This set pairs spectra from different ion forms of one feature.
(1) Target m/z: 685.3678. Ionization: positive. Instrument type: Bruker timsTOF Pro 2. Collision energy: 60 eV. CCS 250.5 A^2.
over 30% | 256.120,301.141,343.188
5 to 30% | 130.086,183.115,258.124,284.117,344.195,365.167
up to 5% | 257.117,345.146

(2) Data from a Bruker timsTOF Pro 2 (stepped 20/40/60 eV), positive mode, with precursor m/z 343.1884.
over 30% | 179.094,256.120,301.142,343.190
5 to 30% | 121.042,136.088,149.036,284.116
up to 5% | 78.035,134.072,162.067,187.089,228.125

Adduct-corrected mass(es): 342.1803 from 685.3678 as [2M+H]+; 342.1811 from 343.1884 as [M+H]+.
So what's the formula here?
C17H22N6O2
Identify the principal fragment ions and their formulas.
from the [2M+H]+ precursor, 343.188 C17H23N6O2+; 301.141 C14H17N6O2+; 256.120 C13H14N5O+
Structure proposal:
CC(C)n1cnnc1C1CCCN(C(=O)c2ccc(C(N)=O)nc2)C1
